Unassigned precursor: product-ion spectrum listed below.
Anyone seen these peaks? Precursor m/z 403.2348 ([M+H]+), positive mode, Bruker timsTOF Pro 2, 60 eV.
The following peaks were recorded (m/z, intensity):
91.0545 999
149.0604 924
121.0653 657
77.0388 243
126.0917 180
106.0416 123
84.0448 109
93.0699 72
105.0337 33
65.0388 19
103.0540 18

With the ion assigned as [M+H]+, the free molecule has mass 403.2348 - 1.0073 = 402.2275.
10 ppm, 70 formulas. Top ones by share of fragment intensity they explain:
C14H30N10O2S +0.3 ppm, 100%
C18H31FN4O5 -0.8 ppm, 100%
C21H30N4O4 +2.0 ppm, 100%
C19H35N2O5P -2.1 ppm, 100%
C16H31ClN8O2 +4.2 ppm, 100%
Rather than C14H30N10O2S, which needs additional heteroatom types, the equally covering C21H30N4O4 is selected (+2.0 ppm, RDBE 9).
Main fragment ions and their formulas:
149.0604 C9H9O2+, loss of C12H22N4O2
126.0917 C7H12NO+, loss of C14H19N3O3
121.0653 C8H9O+, loss of C13H22N4O3
106.0416 C5H4N3+, loss of C16H27NO4
91.0545 C7H7+, loss of C14H24N4O4
84.0448 C4H6NO+, loss of C17H25N3O3
77.0388 C6H5+, loss of C15H26N4O4; phenyl
Compound: 4-(3-methoxy-4-methylbenzoyl)-N-(5-oxo-1-propylpyrrolidin-3-yl)piperazine-1-carboxamide. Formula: C21H30N4O4. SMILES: CCCN1CC(NC(=O)N2CCN(C(=O)c3ccc(C)c(OC)c3)CC2)CC1=O.
